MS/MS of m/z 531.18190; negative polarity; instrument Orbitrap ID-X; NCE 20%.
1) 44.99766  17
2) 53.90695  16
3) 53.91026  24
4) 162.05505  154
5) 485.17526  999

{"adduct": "[M+HCOO]-", "formula": "C26H26N6O2S", "fragments": "485.17526 C26H25N6O2S-", "class": "Piperazines", "smiles": "C=CC(=O)Nc1cccc(Oc2nc(Nc3ccc(N4CCN(C)CC4)cc3)nc3ccsc23)c1", "name": "Olmutinib"}
